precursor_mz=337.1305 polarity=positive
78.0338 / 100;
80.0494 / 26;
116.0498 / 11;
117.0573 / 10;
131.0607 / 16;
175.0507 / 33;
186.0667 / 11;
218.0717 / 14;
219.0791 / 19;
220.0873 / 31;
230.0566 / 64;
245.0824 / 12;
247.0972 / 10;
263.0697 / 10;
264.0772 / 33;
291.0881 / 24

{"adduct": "[M+H]+", "neutral_mass": "336.1222", "formula": "C18H16N4O3", "fragments": "291.0881 C16H11N4O2+, 245.0824 C15H9N4+, 230.0566 C11H8N3O3+, 80.0494 C5H6N+, 78.0338 C5H4N+", "smiles": "CCOC(=O)c1ccc(-n2ccnc2)c(NC(=O)c2ccccn2)c1", "instrument": "Bruker timsTOF Pro 2", "collision_energy": "60 eV", "ccs": "184.2"}
